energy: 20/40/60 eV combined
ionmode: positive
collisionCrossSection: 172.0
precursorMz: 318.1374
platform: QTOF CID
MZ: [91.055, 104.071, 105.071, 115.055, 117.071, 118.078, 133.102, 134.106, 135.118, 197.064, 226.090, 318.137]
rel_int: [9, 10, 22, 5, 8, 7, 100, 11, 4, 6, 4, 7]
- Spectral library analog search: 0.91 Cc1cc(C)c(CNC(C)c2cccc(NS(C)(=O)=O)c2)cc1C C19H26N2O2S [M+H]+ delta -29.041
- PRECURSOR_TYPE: [M+H]+
- State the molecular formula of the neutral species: C14H23NO5S
- Calculated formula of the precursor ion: C14H24NO5S+
- Which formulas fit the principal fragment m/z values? 133.102 C10H13+, 117.071 C9H9+, 104.071 C4H10NO2+
- Molecular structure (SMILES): S(=O)(=O)(NCC(O)(CO)CO)c1c(C)c(C)cc(C)c1C
- Name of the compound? 2-[(2,3,5,6-tetramethylbenzenesulfonamido)methyl]propane-1,2,3-triol
